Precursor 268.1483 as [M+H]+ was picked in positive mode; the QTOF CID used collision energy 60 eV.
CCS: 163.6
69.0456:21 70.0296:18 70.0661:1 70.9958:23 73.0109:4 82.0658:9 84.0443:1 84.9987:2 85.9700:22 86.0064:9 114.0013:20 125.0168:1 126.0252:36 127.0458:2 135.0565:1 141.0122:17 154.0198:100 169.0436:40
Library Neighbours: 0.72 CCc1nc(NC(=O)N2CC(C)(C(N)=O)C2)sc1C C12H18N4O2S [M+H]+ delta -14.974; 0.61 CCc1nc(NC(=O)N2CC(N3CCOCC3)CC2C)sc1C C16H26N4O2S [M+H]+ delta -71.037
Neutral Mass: 267.1405
Candidate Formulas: C13H21N3OS (+1.8 ppm), C10H22FN3O2S (-2.4 ppm), C8H16F3N7 (-3.4 ppm), C15H22ClNO (+7.6 ppm), C15H19F2NO (-9.2 ppm); 13 CHNOPSFCl formulas within 10 ppm
Formula: C13H21N3OS
Smiles: C=C(C)CN(CC)C(=O)Nc1sc(CC)nc1C
